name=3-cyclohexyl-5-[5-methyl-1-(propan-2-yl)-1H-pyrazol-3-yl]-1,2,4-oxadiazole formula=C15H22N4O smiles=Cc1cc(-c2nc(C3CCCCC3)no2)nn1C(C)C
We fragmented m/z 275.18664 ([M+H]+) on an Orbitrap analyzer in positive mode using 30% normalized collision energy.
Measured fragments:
M/Z | 55.05417 | 83.08542 | 109.03953 | 126.09118 | 151.08647 | 275.18721
relative abundance | 33 | 35 | 566 | 106 | 1000 | 45
annotation | C4H7+ | C6H11+ | C5H5N2O+ | - | C8H11N2O+ | C15H23N4O+
